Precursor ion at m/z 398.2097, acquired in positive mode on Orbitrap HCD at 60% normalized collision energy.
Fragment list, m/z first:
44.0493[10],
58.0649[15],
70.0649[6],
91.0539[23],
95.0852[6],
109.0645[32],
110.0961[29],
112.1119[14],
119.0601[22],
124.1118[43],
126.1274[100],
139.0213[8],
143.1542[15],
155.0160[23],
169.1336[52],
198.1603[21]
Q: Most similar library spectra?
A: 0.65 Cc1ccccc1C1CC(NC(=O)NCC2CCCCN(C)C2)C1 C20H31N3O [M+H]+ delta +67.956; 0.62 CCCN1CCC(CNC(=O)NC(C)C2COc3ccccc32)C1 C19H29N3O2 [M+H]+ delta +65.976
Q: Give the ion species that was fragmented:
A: [M+H]+
Q: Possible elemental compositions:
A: C12H25F6N7O (-0.1 ppm), C22H27F4NO (-1.1 ppm), C18H33ClFNO5 (-1.8 ppm), C19H31N3O4S (-2.8 ppm); 34 CHNOPSFCl formulas within 5 ppm
Q: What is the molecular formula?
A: C19H31N3O4S
Q: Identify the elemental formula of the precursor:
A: C19H32N3O4S+
Q: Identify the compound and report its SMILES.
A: Cc1ccc(S(=O)(=O)NC(C(=O)NCC2(C)CCN(C)CC2)C(C)O)cc1
